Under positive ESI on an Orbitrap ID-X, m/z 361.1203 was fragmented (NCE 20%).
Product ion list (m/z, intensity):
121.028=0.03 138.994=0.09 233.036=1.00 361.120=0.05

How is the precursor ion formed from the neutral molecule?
[M+H]+
What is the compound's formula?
C20H21ClO4
Class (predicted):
Benzenoids > Benzene and substituted derivatives > Benzophenones
Q: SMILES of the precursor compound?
CC(C)OC(=O)C(C)(C)Oc1ccc(C(=O)c2ccc(Cl)cc2)cc1
Common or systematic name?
fenofibrate
